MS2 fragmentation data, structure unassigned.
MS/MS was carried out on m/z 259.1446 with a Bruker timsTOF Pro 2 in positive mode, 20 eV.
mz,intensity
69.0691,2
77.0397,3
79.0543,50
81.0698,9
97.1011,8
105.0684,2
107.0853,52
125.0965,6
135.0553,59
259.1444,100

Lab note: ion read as [M+H]+, so M = 259.1446 - 1.0073 = 258.1373 Da.
Accurate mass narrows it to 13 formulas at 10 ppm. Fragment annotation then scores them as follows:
C8H18N8S -0.7 ppm, 96%
C15H18N2O2 +1.9 ppm, 99%
C13H23O3P -4.5 ppm, 68%
C10H19ClN6 +5.2 ppm, 96%
C8H15FN8O +7.9 ppm, 99%
Parsimony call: C15H18N2O2 (+1.9 ppm, RDBE 8) beats C8H15FN8O, which covers the fragments equally but needs more heteroatom kinds.
Explained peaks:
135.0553 C7H7N2O+, loss of C8H12O
97.1011 C7H13+, loss of C8H6N2O2
81.0698 C6H9+, loss of C9H10N2O2
79.0543 C6H7+, loss of C9H12N2O2
77.0397 C6H5+, loss of C9H14N2O2; phenyl
Substructure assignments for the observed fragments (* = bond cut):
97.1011 *CCC1CCCC1
81.0698 *CC1CCCC1
79.0543 *c1ccc(*)cc1
77.0397 *c1ccc(*)cc1
The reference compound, Oc1ccc(-c2noc(CCC3CCCC3)n2)cc1, has the formula C15H18N2O2.
